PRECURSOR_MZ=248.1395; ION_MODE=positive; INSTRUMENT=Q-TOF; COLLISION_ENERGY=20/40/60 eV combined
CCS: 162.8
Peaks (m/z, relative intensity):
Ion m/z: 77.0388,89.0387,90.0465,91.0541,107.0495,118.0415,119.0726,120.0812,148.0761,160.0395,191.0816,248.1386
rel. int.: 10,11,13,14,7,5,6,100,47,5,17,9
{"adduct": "[M+H]+", "formula": "C13H17N3O2", "smiles": "C=CCNC(=O)NCc1ccc(C(=O)NC)cc1"}
